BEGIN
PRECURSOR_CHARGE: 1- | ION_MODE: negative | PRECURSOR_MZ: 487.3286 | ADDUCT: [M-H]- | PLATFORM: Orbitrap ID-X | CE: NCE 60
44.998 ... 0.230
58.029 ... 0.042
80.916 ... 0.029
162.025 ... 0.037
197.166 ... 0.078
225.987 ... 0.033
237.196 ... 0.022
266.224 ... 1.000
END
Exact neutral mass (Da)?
488.3363
Anyone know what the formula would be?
C27H44N4O4
Annotate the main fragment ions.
266.224 C15H28N3O-, 197.166 C11H21N2O-, 44.998 CHO2-
